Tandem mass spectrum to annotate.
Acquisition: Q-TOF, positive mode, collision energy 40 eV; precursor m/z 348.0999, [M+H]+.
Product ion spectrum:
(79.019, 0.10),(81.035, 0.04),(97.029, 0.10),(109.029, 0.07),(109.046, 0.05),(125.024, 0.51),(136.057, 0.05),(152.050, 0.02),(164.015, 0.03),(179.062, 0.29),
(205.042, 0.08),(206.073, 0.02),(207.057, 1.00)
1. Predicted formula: C16H14FN3O5
2. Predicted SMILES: c1(C(=O)O)ccc(CNC(=O)c2cc(N3CCNC3=O)ccc2F)o1
